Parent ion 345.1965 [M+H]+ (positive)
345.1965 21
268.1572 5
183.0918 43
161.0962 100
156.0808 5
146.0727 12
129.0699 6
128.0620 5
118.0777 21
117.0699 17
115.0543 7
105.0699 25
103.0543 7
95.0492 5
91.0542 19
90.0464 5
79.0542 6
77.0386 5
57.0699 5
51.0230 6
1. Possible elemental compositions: C23H24N2O (+1.0 ppm), C15H25F5N2O (+1.5 ppm), C15H28N4O3S (+2.9 ppm); 20 CHNOPSFCl formulas within 5 ppm
2. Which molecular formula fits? C23H24N2O
3. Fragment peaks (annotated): 183.0918 C12H11N2+, 161.0962 C11H13O+, 146.0727 C10H10O+, 129.0699 C10H9+, 118.0777 C9H10+, 117.0699 C9H9+, 115.0543 C9H7+, 79.0542 C6H7+
4. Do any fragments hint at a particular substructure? 77.0386 = phenyl; 57.0699 = butyl cation
5. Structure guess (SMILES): CC(C)(C)c1ccc(C(=O)Nc2ccc(Nc3ccccc3)cc2)cc1
6. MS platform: Orbitrap ID-X, MSn scans merged into one pseudo-MS2
7. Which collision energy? merged NCE 20/40/45/60
